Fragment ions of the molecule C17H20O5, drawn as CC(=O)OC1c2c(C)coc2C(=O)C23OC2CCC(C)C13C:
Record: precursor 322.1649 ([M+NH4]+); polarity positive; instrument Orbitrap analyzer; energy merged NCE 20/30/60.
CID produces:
+++, >30%: 245.1174 [C15H17O3+],199.1118 [C14H15O+],85.0645 [C5H9O+],227.1071 [C15H15O2+],217.1228 [C14H17O2+]. ++, 5-30%: 263.1280 [C15H19O4+],123.0437 [C7H7O2+],175.0756 [C11H11O2+].
